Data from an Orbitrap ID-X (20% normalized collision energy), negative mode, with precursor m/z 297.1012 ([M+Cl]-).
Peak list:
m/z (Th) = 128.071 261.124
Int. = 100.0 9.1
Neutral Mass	262.1317
Formula	C14H18N2O3
Precursor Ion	C14H18ClN2O3-
Fragments	261.124 C14H17N2O3-, 128.071 C6H10NO2-
Smiles	Cc1cccc(NC(=O)N2CCCC(C(=O)O)C2)c1
Name	1-[(3-methylphenyl)carbamoyl]piperidine-3-carboxylic acid
